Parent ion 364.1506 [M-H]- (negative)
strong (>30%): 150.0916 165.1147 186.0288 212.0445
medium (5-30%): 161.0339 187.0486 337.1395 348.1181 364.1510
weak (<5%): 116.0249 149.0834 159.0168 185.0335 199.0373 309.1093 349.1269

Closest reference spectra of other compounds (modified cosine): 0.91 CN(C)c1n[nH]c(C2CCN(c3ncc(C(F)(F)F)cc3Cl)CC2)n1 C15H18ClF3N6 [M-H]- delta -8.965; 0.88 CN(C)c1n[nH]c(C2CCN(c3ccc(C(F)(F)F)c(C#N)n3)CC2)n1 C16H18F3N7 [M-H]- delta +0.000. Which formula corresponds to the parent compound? C16H18F3N7. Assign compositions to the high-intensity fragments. 212.0445 C9H5F3N3-; 186.0288 C7H3F3N3-; 165.1147 C8H13N4-. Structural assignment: CN(C)c1n[nH]c(C2CCN(c3nc(C(F)(F)F)ccc3C#N)CC2)n1. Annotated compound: 2-{4-[3-(dimethylamino)-1H-1,2,4-triazol-5-yl]piperidin-1-yl}-6-(trifluoromethyl)pyridine-3-carbonitrile. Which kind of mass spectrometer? Bruker timsTOF Pro 2. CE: 40 eV. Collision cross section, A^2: 187.9.
